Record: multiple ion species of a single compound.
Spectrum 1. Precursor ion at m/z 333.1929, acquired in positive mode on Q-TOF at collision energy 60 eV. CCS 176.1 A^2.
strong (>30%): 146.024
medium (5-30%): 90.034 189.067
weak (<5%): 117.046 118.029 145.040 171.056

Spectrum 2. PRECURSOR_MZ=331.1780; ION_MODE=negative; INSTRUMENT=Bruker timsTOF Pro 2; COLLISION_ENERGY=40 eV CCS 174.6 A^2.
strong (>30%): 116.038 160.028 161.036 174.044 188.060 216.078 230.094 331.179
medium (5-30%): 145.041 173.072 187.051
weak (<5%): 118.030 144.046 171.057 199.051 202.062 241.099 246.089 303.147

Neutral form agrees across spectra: 332.1856 from 333.1929 as [M+H]+, 332.1853 from 331.1780 as [M-H]-.
formula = C17H24N4O3
fragments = from the [M-H]- precursor, 230.094 C12H12N3O2-; 216.078 C11H10N3O2-; 188.060 C10H8N2O2-; 187.051 C10H7N2O2-; 116.038 C7H4N2-
smiles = CCN(CC)C(=O)CN(C)c1nc2ccccc2c(=O)n1CCO
